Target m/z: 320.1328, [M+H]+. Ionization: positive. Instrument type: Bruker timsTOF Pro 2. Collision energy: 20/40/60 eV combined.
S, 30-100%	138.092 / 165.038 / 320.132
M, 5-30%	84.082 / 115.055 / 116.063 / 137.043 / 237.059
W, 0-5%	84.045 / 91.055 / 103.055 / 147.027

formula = C17H21NO3S
smiles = O=C(CCS(=O)(=O)c1ccc2c(c1)CCC2)N1CC2CC2C1
